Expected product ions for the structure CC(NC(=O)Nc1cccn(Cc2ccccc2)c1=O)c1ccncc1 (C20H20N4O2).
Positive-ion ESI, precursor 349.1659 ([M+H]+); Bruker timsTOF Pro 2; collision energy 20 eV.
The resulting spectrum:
227.082 18
201.103 100
149.071 7
123.092 9
91.054 14
